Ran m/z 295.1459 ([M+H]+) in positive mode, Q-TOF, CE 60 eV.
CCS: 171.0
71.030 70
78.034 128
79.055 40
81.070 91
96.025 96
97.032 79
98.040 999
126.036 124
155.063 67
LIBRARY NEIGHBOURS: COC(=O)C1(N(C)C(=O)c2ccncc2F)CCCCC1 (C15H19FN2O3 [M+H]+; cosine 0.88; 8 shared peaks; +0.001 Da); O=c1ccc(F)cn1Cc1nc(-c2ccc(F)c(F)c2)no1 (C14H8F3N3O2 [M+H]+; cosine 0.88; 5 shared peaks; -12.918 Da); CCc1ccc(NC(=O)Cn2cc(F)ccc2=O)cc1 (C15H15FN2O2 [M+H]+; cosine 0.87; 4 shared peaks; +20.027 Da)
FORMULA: C15H19FN2O3
PRECURSOR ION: C15H20FN2O3+
FRAGMENTS: 126.036 C6H5FNO+, 98.040 C5H5FN+, 97.032 C5H4FN+, 96.025 C5H3FN+, 81.070 C6H9+
SMILES: COC(=O)C1(N(C)C(=O)c2cncc(F)c2)CCCCC1
